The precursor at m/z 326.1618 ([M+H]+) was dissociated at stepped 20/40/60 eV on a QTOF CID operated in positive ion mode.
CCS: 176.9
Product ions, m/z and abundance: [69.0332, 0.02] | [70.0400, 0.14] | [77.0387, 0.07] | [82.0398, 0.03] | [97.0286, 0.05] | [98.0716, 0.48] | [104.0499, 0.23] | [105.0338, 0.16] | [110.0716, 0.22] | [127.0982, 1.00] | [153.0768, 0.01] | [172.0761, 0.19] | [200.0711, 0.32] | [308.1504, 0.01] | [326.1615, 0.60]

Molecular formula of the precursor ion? C17H20N5O2+. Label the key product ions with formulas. 200.0711 C12H10NO2+; 127.0982 C5H11N4+; 98.0716 C4H8N3+. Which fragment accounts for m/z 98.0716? C4H8N3+. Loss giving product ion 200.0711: C5H10N4. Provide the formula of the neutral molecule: C17H19N5O2. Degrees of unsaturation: 11. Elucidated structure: CCn1cnnc1CNC(=O)Cc1nc(-c2ccccc2)oc1C.
